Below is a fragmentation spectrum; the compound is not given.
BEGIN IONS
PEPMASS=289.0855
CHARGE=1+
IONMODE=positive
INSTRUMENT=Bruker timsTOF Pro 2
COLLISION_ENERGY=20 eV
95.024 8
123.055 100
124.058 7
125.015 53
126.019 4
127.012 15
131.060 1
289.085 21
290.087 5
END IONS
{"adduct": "[M+H]+", "diagnostic_ions": "125.015 = chlorobenzyl", "formula": "C14H13ClN4O", "groups": "benzene ring; pyrazole; aryl chloride", "smiles": "CCn1cc(-c2nc(Cc3ccc(Cl)cc3)no2)cn1", "name": "3-[(4-chlorophenyl)methyl]-5-(1-ethyl-1H-pyrazol-4-yl)-1,2,4-oxadiazole"}
